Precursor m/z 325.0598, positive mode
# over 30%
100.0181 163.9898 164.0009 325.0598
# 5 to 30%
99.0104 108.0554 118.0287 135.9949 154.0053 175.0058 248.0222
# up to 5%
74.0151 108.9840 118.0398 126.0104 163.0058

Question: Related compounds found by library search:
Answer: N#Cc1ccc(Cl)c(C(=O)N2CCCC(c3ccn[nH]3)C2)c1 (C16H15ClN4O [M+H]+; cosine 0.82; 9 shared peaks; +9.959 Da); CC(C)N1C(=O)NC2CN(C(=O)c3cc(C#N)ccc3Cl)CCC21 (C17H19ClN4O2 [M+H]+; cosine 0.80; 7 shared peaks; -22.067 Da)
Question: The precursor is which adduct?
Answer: [M+H]+
Question: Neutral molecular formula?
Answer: C15H9ClN6O
Question: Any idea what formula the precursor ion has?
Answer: C15H10ClN6O+
Question: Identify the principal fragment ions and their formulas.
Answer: 163.9898 C8H3ClNO+, 154.0053 C7H5ClNO+, 135.9949 C7H3ClN+, 126.0104 C6H5ClN+, 118.0287 C7H4NO+, 100.0181 C7H2N+, 99.0104 C7HN+, 74.0151 C6H2+
Question: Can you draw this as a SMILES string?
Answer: c1c(NC(=O)c2cc(C#N)ccc2Cl)cnn1-c1ncccn1
Question: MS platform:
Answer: Orbitrap ID-X, MSn scans merged into one pseudo-MS2
Question: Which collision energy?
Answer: stepped or merged NCE 20/40/45/60
